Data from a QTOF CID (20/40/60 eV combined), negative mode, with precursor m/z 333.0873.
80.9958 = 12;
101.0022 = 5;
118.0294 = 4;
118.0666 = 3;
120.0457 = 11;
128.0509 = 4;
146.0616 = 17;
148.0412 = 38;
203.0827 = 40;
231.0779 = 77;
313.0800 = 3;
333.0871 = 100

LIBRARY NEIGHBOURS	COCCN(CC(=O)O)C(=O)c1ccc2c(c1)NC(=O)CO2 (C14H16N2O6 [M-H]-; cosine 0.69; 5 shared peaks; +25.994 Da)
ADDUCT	[M-H]-
NEUTRAL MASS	334.0941
FORMULA	C14H14F4N2O3
SMILES	N1(CCCNC(=O)C(F)(F)C(F)F)C(=O)COc2ccccc21
